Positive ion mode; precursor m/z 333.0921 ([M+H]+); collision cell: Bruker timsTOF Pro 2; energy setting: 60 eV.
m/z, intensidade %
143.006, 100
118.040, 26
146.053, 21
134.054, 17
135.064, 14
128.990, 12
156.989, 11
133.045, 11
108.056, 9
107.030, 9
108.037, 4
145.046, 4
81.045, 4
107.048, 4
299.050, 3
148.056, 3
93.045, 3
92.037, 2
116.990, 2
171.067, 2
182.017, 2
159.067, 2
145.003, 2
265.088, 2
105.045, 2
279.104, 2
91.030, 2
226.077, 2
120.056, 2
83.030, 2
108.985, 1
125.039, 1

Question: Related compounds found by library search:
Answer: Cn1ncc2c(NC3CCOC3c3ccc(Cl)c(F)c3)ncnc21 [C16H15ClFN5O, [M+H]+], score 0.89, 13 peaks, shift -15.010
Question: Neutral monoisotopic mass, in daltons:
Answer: 332.0840
Question: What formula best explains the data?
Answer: C16H14ClFN4O
Question: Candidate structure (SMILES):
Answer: Fc1cc(C2OCCC2Nc2ncnc3[nH]ccc23)ccc1Cl
